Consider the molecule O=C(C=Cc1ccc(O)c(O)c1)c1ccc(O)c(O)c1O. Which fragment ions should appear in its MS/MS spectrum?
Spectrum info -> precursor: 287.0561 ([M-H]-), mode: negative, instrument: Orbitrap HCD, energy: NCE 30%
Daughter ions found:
135.0448 100 <C8H7O2->, 151.0033 33 <C7H3O4->, 169.0139 21
